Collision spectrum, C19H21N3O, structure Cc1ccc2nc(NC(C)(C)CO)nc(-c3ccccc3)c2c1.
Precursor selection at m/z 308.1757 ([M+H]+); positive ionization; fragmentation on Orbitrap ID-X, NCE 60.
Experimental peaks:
>30%: 236.1183 105.0694
5-30%: 219.0919 158.0712 237.1023 133.0759 55.0542
<5%: 249.1381 95.0490 77.0385 145.0756 79.0538 73.0647
